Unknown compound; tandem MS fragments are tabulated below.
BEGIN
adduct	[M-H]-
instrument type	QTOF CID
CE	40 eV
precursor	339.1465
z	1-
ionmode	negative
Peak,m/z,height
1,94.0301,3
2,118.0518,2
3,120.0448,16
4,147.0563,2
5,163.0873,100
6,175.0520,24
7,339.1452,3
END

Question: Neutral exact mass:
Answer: 340.1535
Question: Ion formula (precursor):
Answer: C18H19N4O3-
Question: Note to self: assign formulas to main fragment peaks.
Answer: 175.0520 C9H7N2O2-; 163.0873 C9H11N2O-; 120.0448 C7H6NO-
Question: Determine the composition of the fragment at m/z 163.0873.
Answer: C9H11N2O-
Question: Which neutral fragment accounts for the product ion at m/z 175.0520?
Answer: C9H12N2O
Question: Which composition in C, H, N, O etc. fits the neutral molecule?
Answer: C18H20N4O3
Question: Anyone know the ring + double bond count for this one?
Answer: 11
Question: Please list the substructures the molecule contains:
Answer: amide, aniline nitrogen, benzene ring, pyridine, morpholine
Question: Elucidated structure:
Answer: NC(=O)c1ccc(CNC(=O)c2cncc(N3CCOCC3)c2)cc1
Question: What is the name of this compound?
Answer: N-[(4-carbamoylphenyl)methyl]-5-(morpholin-4-yl)pyridine-3-carboxamide
